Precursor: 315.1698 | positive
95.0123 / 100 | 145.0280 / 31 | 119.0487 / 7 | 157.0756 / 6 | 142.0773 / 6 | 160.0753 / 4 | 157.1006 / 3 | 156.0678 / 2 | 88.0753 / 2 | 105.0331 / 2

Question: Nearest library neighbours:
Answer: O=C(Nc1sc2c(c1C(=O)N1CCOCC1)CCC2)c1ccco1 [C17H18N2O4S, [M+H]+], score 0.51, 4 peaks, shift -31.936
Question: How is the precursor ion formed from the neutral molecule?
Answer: [M+H]+
Question: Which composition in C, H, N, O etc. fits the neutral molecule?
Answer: C18H22N2O3
Question: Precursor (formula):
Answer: C18H23N2O3+
Question: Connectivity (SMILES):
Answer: Cc1ccc(C(CNC(=O)c2ccco2)N2CCOCC2)cc1
Question: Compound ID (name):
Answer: N-(2-morpholino-2-(p-tolyl)ethyl)furan-2-carboxamide
Question: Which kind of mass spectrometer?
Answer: Orbitrap ID-X
Question: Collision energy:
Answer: 60% (normalized)
